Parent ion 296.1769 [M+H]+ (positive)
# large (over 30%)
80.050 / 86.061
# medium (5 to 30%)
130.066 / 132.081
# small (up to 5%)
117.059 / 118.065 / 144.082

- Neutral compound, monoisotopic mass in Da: 295.1685
- Formulas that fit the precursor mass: C18H21N3O (+3.9 ppm), C8H19F2N9O (+5.3 ppm), C10H25N5O3S (+6.1 ppm), C11H18FN9 (+9.2 ppm); 14 CHNOPSFCl formulas within 10 ppm
- Predicted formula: C18H21N3O
- Major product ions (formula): 144.082 C10H10N+, 132.081 C9H10N+, 130.066 C9H8N+, 86.061 C4H8NO+, 80.050 C5H6N+
- Motif-indicating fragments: 130.066 = indolylmethyl (quinolinium)
- Which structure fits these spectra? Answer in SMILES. c1ccc2c(CC3COCCN3Cc3cc[nH]c3)c[nH]c2c1
- Compound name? 3-({4-[(1H-pyrrol-3-yl)methyl]morpholin-3-yl}methyl)-1H-indole
- MS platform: Bruker timsTOF Pro 2
- Collision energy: 40 eV
- Collision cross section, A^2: 166.5
